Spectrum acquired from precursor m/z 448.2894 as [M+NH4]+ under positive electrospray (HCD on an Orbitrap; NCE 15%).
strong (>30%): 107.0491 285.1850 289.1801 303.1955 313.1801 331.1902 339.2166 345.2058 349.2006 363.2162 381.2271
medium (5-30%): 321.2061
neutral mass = 430.2567
formula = C22H38O8
fragments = 363.2162 C21H31O5+; 349.2006 C20H29O5+; 331.1902 C20H27O4+
smiles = COC1OC(OC)C(O)(CCC2(C)C(C)CCC3(C)C2CC(O)C(O)C32CO2)C1O
